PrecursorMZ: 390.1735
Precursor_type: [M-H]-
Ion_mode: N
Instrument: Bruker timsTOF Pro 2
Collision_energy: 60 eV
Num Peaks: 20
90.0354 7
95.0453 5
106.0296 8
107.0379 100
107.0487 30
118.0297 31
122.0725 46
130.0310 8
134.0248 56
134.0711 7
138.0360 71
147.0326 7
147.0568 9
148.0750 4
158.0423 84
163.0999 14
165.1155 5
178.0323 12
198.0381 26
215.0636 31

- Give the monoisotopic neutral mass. 391.1820
- Best-matching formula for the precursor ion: C19H22F2N5O2-
- Write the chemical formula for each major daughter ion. 215.0636 C9H9F2N2O2-; 198.0381 C9H6F2NO2-; 158.0423 C7H6F2NO-; 138.0360 C7H5FNO-; 134.0248 C7H4NO2-; 122.0725 C6H8N3-; 118.0297 C7H4NO-; 107.0487 C7H7O-
- Formula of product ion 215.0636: C9H9F2N2O2-
- What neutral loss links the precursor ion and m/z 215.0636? C10H13N3
- Deduce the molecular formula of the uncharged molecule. C19H23F2N5O2
- Number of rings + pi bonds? 10
- Anyone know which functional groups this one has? amide, tertiary amine, benzene ring, piperidine
- Tentative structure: c1cc(NC(=O)CN2CCCC(c3nncn3C3CC3)C2)ccc1OC(F)F
